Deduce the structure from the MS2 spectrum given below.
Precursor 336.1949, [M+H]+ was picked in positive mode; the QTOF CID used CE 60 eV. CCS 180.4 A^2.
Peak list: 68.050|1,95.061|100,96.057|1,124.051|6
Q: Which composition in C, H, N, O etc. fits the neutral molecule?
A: C15H22FN7O
Q: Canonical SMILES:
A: n1cc(CN2CC(F)CC2CNC(=O)Nc2ccnn2C)cn1C
